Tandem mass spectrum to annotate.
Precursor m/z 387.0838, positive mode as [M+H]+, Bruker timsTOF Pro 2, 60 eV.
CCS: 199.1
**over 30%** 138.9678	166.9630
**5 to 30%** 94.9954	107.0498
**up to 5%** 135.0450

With [M+H]+ as the ion type, we get M = 387.0838 - 1.0073 = 386.0765.
Accurate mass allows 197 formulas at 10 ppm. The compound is C19H18N2O3S2 (+1.7 ppm, 12 rings plus double bonds).
What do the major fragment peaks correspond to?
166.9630 C7H3OS2+, loss of C12H16N2O2
138.9678 C6H3S2+, loss of C13H16N2O3
107.0498 C7H7O+, loss of C12H12N2O2S2
Annotation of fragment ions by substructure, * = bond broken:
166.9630 *C(=O)c1cc2sccc2s1
138.9678 *c1cc2sccc2s1
107.0498 *C(=O)c1ccc(*)cc1
In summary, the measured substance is O=C(O)c1ccc(CN2CCN(C(=O)c3cc4sccc4s3)CC2)cc1, of composition C19H18N2O3S2.
